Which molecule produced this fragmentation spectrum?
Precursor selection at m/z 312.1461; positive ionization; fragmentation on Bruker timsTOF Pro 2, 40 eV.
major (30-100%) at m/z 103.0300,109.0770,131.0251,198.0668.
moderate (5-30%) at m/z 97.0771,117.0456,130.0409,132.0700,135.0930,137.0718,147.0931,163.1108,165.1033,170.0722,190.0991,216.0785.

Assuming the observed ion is [M+H]+, M is 312.1461 - 1.0073 = 311.1388 Da.
Candidates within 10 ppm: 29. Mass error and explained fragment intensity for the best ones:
C16H17N5O2 +1.9 ppm, 100%
C11H15F2N9 -9.7 ppm, 90%
C14H16F3N5 +9.8 ppm, 90%
The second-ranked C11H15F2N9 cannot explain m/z 131.0251, whereas C16H17N5O2 assigns it as C7H3N2O+.
The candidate C16H17N5O2 wins on explained fragment intensity; error +1.9 ppm, RDBE 11.
Diagnostic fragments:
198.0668 C11H8N3O+, loss of C5H10N2O
170.0722 C10H8N3+, loss of C6H10N2O2
147.0931 C9H11N2+, loss of C7H7N3O2
137.0718 C7H9N2O+, loss of C9H9N3O
131.0251 C7H3N2O+, loss of C9H15N3O
117.0456 C7H5N2+, loss of C9H13N3O2
109.0770 C6H9N2+, loss of C10H9N3O2
103.0300 C6H3N2+, loss of C10H15N3O2
97.0771 C5H9N2+, loss of C11H9N3O2
Proposed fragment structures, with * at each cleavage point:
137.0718 *COC(*)c1cnn(C)c1C
131.0251 *C(=O)c1ccc(C#N)cn1
109.0770 *C(*)c1cnn(C)c1C
103.0300 *c1ccc(C#N)cn1
What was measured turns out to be Cc1c(C2OCCC2NC(=O)c2ccc(C#N)cn2)cnn1C, i.e. C16H17N5O2.
Remember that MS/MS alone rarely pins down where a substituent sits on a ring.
